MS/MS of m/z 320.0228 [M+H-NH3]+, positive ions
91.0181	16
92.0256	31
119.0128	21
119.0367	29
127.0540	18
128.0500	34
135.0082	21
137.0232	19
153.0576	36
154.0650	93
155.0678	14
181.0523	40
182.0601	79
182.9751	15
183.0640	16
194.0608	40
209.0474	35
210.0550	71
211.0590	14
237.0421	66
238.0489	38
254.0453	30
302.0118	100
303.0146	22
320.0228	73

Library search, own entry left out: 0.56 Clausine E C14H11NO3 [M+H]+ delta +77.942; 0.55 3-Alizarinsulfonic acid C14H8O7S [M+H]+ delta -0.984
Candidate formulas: C22H8O4 (-0.6 ppm), C14H12N2O6S (+1.4 ppm), C8H10F5N4O3P (+3.0 ppm), C12H17ClF4S2 (+7.3 ppm), C20H5FN4O (-7.9 ppm); 121 CHNOPSFCl formulas within 10 ppm
MolecularFormula: C14H12N2O6S
Which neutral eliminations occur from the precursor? H2O (water) to 302.0118
Propose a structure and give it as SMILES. NC(=O)c1ccccc1NS(=O)(=O)c1ccc(O)c(C(=O)O)c1
Instrument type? Bruker timsTOF Pro 2
CE: 20/40/60 eV combined
CCS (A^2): 165.8
